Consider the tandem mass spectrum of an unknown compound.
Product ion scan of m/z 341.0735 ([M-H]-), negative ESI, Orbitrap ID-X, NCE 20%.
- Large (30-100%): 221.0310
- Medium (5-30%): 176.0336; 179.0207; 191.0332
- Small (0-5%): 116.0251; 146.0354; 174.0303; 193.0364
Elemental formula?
C12H14N4O8
What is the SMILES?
C(=O)C(Nc1ccc([N+](=O)[O-])c2nonc12)C(O)C(O)C(O)CO
So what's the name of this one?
2-NBDG
